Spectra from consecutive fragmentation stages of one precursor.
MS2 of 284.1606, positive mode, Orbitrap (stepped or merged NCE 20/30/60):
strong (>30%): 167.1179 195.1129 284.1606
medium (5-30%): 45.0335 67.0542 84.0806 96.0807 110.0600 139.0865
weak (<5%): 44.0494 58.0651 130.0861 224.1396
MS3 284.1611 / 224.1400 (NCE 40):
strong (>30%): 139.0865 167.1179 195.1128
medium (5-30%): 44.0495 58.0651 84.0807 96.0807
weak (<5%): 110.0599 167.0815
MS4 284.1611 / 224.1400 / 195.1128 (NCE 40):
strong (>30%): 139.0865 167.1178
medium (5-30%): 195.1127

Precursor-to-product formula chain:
C13H22N3O4+, minus C2H4O2 gives C11H18N3O2+, minus CH3N gives C10H15N2O2+
Q: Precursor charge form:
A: [M+H]+
Q: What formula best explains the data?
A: C13H21N3O4
Q: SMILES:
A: COCC(=O)NCCCN1C(=O)NC2(CCCC2)C1=O
